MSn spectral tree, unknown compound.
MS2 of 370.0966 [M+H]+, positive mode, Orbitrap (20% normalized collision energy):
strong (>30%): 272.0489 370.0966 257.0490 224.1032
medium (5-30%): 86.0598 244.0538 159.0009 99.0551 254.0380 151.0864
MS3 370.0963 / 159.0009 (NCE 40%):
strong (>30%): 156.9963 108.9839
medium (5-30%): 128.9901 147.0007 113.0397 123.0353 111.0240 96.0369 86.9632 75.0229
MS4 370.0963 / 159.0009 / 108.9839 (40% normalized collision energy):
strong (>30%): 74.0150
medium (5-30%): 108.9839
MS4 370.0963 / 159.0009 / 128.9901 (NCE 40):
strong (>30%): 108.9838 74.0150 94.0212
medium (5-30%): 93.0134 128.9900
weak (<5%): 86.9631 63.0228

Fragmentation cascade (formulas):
C16H18ClFN3O4+, minus C9H13N3O3 gives C7H5ClFO+, minus CH3FO gives C6H2Cl+
C16H18ClFN3O4+, minus C9H13N3O3 gives C7H5ClFO+, minus CH2O gives C6H3ClF+
formula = C16H17ClFN3O4
smiles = CCc1nnc(C2CC(O)CN2C(=O)COc2ccc(F)c(Cl)c2)o1
